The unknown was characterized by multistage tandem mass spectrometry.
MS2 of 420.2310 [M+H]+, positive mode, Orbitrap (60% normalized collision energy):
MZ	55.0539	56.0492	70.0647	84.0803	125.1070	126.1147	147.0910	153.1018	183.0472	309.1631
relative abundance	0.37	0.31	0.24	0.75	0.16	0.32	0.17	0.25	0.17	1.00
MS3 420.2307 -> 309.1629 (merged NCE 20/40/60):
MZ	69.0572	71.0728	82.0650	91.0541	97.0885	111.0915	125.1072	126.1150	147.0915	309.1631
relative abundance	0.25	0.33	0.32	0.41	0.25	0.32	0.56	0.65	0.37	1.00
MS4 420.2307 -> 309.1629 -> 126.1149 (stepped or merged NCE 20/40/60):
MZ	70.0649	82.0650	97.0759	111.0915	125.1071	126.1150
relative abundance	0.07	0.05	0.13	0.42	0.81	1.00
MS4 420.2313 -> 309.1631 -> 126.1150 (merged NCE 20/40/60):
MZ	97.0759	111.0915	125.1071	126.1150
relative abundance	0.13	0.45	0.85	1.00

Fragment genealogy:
C22H34N3O3S+ -(C6H9NO)-> C16H25N2O2S+ -(C9H11O2S)-> C7H14N2+
C22H34N3O3S+ -(C6H9NO)-> C16H25N2O2S+ -(C9H11O2S)-> C7H14N2+
1. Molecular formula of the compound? C22H33N3O3S
2. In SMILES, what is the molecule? CCCc1ccc(S(=O)(=O)N2CCCN(C3CCN(CC4CC4)C3=O)CC2)cc1
3. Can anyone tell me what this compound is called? 1-(CYCLOPROPYLMETHYL)-3-[4-(4-PROPYLBENZENESULFONYL)-1,4-DIAZEPAN-1-YL]PYRROLIDIN-2-ONE
